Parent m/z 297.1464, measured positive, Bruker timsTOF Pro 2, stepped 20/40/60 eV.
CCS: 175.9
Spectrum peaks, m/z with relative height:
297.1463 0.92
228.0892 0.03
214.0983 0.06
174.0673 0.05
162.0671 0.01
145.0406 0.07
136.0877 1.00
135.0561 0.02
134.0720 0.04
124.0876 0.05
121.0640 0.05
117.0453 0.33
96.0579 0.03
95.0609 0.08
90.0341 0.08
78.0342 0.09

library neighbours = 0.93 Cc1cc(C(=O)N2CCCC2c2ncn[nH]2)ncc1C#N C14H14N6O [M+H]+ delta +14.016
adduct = [M+H]+
candidate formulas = C12H25FN2OS2 (-0.4 ppm), C12H25O6P (+0.8 ppm), C15H16N6O (+1.9 ppm), C14H29ClS2 (-2.7 ppm), C9H21ClN6O3 (+9.3 ppm); 31 CHNOPSFCl formulas within 10 ppm
formula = C15H16N6O
fragments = 136.0877 C7H10N3+; 117.0453 C7H5N2+; 78.0342 C5H4N+
smiles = Cc1nc(C2CCCN2C(=O)c2ccc(C#N)c(C)n2)n[nH]1
